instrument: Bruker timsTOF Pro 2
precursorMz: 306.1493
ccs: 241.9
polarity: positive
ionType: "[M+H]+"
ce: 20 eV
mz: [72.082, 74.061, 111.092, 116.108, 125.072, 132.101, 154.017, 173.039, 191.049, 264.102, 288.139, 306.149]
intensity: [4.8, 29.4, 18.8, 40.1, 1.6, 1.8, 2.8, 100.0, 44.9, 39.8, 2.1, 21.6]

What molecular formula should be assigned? C12H23N3O4S. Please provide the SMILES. Cc1nn(C)c(C)c1S(=O)(=O)N(CC(O)CO)C(C)C. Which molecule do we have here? N-(2,3-dihydroxypropyl)-1,3,5-trimethyl-N-(propan-2-yl)-1H-pyrazole-4-sulfonamide.
